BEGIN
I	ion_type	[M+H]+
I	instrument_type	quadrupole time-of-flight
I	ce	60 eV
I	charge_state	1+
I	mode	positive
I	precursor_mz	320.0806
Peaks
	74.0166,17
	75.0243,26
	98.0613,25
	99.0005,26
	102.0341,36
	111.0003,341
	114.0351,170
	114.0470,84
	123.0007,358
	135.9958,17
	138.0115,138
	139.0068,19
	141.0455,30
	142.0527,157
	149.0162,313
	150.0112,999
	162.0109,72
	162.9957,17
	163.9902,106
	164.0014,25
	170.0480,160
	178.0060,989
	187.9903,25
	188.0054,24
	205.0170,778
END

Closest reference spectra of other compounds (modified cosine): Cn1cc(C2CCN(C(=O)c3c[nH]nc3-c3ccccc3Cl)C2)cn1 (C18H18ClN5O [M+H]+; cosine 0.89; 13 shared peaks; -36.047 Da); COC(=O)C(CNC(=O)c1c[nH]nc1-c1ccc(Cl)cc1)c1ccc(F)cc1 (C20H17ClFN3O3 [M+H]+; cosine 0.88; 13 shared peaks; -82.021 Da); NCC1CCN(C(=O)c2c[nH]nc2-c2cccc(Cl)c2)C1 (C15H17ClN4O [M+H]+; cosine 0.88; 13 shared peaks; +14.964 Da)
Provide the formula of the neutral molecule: C15H14ClN3O3
Best-matching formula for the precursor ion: C15H15ClN3O3+
Molecular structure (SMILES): O=C(O)C1CCN(C(=O)c2c[nH]nc2-c2ccccc2Cl)C1
